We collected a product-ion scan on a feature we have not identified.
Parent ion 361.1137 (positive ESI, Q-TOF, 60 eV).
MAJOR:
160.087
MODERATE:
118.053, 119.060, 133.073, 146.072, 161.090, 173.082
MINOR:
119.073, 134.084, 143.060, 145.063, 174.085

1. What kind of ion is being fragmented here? [M+H]+
2. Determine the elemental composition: C17H17FN4O2S
3. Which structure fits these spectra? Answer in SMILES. CC(NS(=O)(=O)Cc1ccc(F)cc1)c1ccc(-n2cncn2)cc1
